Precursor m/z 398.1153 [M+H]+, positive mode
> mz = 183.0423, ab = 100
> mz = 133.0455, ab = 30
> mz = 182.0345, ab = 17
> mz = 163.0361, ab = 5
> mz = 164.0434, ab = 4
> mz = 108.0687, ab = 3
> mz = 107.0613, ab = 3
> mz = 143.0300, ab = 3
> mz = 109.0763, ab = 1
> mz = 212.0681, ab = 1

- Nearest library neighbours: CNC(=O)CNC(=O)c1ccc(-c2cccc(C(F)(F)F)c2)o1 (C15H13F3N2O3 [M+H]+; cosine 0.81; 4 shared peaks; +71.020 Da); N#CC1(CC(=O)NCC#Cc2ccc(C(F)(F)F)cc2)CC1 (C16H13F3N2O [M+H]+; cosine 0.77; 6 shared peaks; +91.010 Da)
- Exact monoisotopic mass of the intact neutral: 397.1072
- Candidate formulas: C18H18F3N3O2S (+2.1 ppm), C13H26Cl2FNO7 (+2.5 ppm), C15H25ClNO7P (+5.8 ppm); 170 CHNOPSFCl formulas within 10 ppm
- Give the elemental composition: C18H18F3N3O2S
- Assign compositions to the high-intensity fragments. 183.0423 C10H6F3+, 108.0687 C6H8N2+
- Annotated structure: Cn1cc(C2CS(=O)(=O)CCN2CC#Cc2ccc(C(F)(F)F)cc2)cn1
- Instrument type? Bruker timsTOF Pro 2
- Which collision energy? 60 eV
- CCS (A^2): 199.6
